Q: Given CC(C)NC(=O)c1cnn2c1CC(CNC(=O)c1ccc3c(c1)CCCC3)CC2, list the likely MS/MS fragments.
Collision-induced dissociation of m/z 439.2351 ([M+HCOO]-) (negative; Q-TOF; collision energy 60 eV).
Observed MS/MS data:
117.0427/0.023 | 117.0482/0.085 | 131.0606/0.114 [C8H7N2-] | 133.0767/1.000 [C8H9N2-] | 134.0720/0.027 [C7H8N3-] | 174.0932/0.161 [C11H12NO-] | 218.1299/0.619 [C12H16N3O-] | 393.2319/0.031 [C23H29N4O2-]
CCS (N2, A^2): 211.8
